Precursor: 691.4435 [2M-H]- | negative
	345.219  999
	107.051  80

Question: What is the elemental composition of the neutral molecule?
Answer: C20H30N2O3
Question: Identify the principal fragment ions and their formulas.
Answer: 345.219 C20H29N2O3-; 107.051 C7H7O-
Question: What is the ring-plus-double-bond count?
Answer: 7
Question: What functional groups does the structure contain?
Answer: amide; phenol; tertiary amine; benzene ring; morpholine
Question: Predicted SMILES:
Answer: O=C(Cc1cccc(O)c1)NCC1(CN2CCOCC2)CCCCC1
Question: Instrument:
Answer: Bruker timsTOF Pro 2
Question: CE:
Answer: 20/40/60 eV combined
Question: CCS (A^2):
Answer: 265.1
